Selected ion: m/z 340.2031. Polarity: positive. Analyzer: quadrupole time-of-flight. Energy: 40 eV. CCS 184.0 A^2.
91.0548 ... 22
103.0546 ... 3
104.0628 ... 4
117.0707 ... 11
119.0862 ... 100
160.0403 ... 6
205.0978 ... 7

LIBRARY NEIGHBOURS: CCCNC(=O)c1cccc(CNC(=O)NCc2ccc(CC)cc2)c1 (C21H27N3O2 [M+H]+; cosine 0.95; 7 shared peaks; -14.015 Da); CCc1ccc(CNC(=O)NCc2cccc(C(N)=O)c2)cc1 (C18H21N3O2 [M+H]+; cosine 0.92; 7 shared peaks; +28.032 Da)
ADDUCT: [M+H]+
FORMULA: C20H25N3O2
FRAGMENTS: 119.0862 C9H11+; 117.0707 C9H9+; 91.0548 C7H7+
DIAGNOSTIC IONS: 91.0548 = benzyl/tropylium
SMILES: CCNC(=O)c1cccc(CNC(=O)NCc2ccc(CC)cc2)c1
NAME: N-ethyl-3-[({[(4-ethylphenyl)methyl]carbamoyl}amino)methyl]benzamide
